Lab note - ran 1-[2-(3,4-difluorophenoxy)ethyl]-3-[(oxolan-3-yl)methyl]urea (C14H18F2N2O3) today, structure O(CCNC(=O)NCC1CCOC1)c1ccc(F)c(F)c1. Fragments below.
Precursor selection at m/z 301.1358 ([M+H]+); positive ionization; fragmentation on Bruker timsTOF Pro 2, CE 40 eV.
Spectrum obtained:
<pre>
[174.0729,183]
[171.1134,291]
[157.0456,267]
[155.0307,142]
[153.1028,42]
[131.0311,29]
[129.0514,191]
[127.0358,388]
[113.0207,54]
[109.0453,197]
[102.0917,1000]
[99.0559,64]
[85.0653,579]
[84.0809,72]
[83.0495,385]
[67.0545,89]
</pre>
